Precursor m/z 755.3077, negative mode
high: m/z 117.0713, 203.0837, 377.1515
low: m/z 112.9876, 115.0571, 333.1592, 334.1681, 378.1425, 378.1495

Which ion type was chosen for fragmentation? [2M-H]-. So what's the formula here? C22H22N2O4. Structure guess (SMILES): C1(c2ccccc2)CN(C(=O)c2ccc(N3CCCC3=O)cc2)CC1C(=O)O. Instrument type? Bruker timsTOF Pro 2. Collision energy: 60 eV. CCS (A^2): 274.8.
